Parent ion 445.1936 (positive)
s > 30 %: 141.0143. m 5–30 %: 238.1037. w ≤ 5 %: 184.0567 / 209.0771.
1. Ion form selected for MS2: [M+H]+
2. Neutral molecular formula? C24H26F2N2O4
3. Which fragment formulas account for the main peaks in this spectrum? 238.1037 C13H14F2NO+, 184.0567 C9H8F2NO+, 141.0143 C7H3F2O+
4. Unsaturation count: 12
5. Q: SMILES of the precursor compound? C1CCC(COc2ccc(C(=O)N3CCOCC3)cc2)CN1C(=O)c1ccc(F)c(F)c1
6. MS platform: Orbitrap ID-X
7. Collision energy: NCE 60
